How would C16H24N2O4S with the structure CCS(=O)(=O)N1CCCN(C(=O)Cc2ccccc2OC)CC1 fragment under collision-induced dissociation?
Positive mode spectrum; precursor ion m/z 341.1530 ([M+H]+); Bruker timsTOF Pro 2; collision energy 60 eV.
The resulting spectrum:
Mass,height
91.054,1.00
99.092,0.15
121.065,0.15
93.070,0.06
65.039,0.04
68.049,0.03
101.107,0.03
70.065,0.02
85.076,0.02
193.101,0.02
